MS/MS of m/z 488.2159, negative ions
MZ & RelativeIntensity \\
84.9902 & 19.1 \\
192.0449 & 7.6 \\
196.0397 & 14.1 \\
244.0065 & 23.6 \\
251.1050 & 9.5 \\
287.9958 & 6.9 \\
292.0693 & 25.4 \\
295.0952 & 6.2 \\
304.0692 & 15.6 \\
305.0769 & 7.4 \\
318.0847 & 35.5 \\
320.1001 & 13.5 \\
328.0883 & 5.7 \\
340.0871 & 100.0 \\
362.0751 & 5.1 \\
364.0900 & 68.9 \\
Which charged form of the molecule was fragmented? [M-H]-. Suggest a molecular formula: C26H30F3N3O3. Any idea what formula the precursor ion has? C26H29F3N3O3-. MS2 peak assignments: 196.0397 C12H6NO2-; 84.9902 CF3O-. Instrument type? Orbitrap ID-X. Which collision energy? 60% (normalized).
